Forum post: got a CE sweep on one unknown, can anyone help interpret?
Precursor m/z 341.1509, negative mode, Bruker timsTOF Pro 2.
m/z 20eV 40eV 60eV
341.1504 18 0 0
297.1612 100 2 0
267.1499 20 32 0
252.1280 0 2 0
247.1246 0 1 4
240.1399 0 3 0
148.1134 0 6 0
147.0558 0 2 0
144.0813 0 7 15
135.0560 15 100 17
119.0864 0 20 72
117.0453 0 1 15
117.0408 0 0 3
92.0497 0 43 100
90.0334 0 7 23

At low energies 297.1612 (C18H21N2O2-) dominates the spectrum; 92.0497 (C6H6N-) does so at high energies.
1. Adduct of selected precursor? [M-H]-
2. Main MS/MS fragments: 297.1612 C18H21N2O2-; 267.1499 C17H19N2O-; 144.0813 C10H10N-; 135.0560 C7H7N2O-; 119.0864 C9H11-; 117.0453 C7H5N2-; 92.0497 C6H6N-; 90.0334 C6H4N-
3. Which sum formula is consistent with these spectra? C19H22N2O4
4. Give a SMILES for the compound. Cc1cc(C)c(C(CO)NC(=O)c2ccc(C(=O)O)c(C)n2)c(C)c1
